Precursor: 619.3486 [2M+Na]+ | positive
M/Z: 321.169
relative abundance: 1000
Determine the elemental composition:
C17H22N4O
Which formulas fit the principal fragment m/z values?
321.169 C17H22N4NaO+
Instrument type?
Bruker timsTOF Pro 2
Collision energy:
40 eV
Collision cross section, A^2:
241.1
